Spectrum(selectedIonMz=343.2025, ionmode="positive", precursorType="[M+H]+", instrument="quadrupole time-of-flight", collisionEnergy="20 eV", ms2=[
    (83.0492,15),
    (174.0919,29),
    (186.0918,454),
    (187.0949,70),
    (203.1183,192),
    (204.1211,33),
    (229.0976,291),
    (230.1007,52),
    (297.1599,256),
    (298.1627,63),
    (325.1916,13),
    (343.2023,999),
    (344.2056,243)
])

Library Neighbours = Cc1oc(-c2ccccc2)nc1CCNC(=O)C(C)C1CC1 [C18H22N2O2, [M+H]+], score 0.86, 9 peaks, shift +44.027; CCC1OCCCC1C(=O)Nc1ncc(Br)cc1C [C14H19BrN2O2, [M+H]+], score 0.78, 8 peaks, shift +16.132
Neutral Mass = 342.1943
Formula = C20H26N2O3
Fragments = 297.1599 C18H21N2O2+; 229.0976 C13H13N2O2+; 203.1183 C12H15N2O+; 186.0918 C12H12NO+
Smiles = CCOC1CC(CC(=O)NCCc2nc(-c3ccccc3)oc2C)C1
